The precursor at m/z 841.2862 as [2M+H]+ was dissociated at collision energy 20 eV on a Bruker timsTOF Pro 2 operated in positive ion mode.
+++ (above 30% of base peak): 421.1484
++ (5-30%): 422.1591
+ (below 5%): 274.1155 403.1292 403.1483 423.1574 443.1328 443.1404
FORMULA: C20H19F3N4O3
